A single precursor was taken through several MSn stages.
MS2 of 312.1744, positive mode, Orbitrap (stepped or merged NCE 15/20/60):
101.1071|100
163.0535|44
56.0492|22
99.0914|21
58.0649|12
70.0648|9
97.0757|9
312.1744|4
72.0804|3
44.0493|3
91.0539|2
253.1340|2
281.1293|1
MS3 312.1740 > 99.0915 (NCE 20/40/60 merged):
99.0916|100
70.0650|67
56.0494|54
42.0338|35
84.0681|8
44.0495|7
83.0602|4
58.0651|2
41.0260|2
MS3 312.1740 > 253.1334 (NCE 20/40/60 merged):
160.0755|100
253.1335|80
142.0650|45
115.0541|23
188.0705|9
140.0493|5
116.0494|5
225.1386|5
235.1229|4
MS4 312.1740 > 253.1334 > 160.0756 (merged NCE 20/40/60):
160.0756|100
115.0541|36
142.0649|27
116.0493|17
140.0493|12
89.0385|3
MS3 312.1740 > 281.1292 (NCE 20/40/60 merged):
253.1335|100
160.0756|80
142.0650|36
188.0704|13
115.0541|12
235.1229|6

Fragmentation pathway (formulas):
C15H26N3O2S+ -(C10H15NO2S)-> C5H11N2+
- How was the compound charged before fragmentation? [M+H]+
- Formula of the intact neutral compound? C15H25N3O2S
- Assigned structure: CCC(CNS(=O)(=O)N1CCN(C)CC1)c1ccccc1
